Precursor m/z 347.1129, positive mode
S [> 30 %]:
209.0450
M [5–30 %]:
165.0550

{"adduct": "[M+H]+", "candidate_formulas": "C9H20FN4O7P (+0.8 ppm), C18H18O7 (+1.1 ppm), C13H25Cl2FN2OS (+2.2 ppm), C19H14N4O3 (-2.8 ppm); 47 CHNOPSFCl formulas within 5 ppm", "formula": "C18H18O7", "class": "Benzenoids > Benzene and substituted derivatives > Benzophenones", "smiles": "COC(=O)c1cc(O)cc(OC)c1C(=O)c1c(O)cc(C)cc1OC", "name": "Monomethylsulochrin", "instrument": "Orbitrap ID-X", "collision_energy": "NCE 15"}
